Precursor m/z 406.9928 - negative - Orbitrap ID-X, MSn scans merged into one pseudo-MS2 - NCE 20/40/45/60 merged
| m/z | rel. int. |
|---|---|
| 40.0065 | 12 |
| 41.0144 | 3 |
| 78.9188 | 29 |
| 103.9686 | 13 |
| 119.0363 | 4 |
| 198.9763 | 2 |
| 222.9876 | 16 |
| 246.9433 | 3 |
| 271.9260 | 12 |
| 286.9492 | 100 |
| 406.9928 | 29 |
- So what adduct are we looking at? [M-H]-
- State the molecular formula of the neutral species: C14H13BrN6O2S
- Elemental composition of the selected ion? C14H12BrN6O2S-
- Key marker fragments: 78.9188 = bromide
- Structure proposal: CCc1cc(S(=O)(=O)Nc2ncnn2-c2ncccn2)ccc1Br
